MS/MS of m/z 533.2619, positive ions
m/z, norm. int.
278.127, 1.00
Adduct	[2M+Na]+
Neutral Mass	255.1372
Formula	C15H17N3O
Instrument	Bruker timsTOF Pro 2
Collision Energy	stepped 20/40/60 eV
Ccs	225.4
